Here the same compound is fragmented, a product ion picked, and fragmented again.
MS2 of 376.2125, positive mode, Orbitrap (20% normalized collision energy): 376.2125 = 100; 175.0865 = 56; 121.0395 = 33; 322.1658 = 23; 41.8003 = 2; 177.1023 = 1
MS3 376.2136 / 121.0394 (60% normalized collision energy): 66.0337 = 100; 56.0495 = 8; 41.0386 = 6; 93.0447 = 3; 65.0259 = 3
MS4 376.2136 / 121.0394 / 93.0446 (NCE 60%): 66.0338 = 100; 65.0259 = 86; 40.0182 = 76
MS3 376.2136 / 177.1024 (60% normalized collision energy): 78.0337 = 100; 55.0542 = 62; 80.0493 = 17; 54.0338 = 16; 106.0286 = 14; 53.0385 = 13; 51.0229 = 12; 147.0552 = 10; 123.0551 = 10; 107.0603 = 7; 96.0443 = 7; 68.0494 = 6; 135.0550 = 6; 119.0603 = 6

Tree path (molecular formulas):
C22H26N5O+, minus C16H21N3 gives C6H5N2O+, minus CO gives C5H5N2+
C22H26N5O+, minus C12H13N3 gives C10H13N2O+
What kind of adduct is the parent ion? [M+H]+
Elemental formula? C22H25N5O
SMILES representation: O=C(c1ccc(NCC2CC2)nc1)N1CCC(c2c[nH]c3ncccc23)CC1
